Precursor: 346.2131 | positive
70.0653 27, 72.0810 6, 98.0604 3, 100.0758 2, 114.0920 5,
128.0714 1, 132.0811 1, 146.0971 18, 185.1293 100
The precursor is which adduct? [M+H]+. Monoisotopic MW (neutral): 345.2052. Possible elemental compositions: C12H27N9OS (-0.3 ppm), C10H29FN7O3P (+1.4 ppm), C19H27N3O3 (+1.7 ppm), C14H28ClN7O (+4.2 ppm), C19H30ClF2N (+6.8 ppm); 27 CHNOPSFCl formulas within 10 ppm. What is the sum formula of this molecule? C19H27N3O3. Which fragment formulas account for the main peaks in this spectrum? 185.1293 C9H17N2O2+; 146.0971 C10H12N+; 114.0920 C6H12NO+; 72.0810 C4H10N+; 70.0653 C4H8N+. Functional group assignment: amide, tertiary amine, benzene ring, morpholine. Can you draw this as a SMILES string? CC(C(=O)N1CCCc2ccccc21)N(C)CC(=O)N1CCOCC1. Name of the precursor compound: 2-{methyl[2-(morpholin-4-yl)-2-oxoethyl]amino}-1-(1,2,3,4-tetrahydroquinolin-1-yl)propan-1-one. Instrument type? Bruker timsTOF Pro 2. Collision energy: 40 eV. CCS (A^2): 186.2.
